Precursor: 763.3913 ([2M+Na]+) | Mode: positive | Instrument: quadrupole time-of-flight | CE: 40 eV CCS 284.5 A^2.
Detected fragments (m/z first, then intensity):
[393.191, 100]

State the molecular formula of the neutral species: C20H26N4O3
